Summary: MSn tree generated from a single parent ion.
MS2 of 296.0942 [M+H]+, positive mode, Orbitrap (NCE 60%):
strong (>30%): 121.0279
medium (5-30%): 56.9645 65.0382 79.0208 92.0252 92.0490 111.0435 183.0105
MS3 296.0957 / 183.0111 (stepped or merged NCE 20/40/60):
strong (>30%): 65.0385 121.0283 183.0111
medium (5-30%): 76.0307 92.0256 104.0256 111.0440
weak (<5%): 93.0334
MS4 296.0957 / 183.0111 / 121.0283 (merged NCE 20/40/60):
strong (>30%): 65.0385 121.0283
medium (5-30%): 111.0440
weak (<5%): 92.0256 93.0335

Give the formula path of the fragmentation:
C14H18NO4S+, minus C6H11NO gives C8H7O3S+, minus CH2OS gives C7H5O2+
FORMULA	C14H17NO4S
SMILES	CS(=O)(=O)c1ccc(C(=O)N2CCOCC23CC3)cc1
